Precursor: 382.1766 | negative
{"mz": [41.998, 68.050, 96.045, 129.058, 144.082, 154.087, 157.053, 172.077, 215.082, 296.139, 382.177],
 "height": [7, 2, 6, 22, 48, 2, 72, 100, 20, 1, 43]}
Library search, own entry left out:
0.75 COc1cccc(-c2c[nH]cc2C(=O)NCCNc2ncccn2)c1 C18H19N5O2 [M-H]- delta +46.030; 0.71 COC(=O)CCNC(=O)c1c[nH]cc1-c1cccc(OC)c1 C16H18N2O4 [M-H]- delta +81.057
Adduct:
[M+HCOO]-
Which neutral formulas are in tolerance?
C12H27N5O4S (+0.1 ppm), C15H24ClN7 (+0.7 ppm), C20H23N3O2 (-1.9 ppm), C15H23F4N3O (+2.0 ppm), C13H28FN5S2 (+4.1 ppm); 15 CHNOPSFCl formulas within 5 ppm
Write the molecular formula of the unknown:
C20H23N3O2
Give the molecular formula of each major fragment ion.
215.082 C12H11N2O2-; 172.077 C11H10NO-; 157.053 C10H7NO-; 144.082 C10H10N-; 129.058 C9H7N-
Key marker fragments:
41.998 = cyanate
Which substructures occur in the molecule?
amide; nitrile; benzene ring
Molecular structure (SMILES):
c1(-c2cc(CCCN(C)C(=O)C3(C#N)CCCC3)on2)ccccc1
Instrument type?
Orbitrap ID-X, MSn scans merged into one pseudo-MS2
Energy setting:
stepped or merged NCE 20/40/45/60
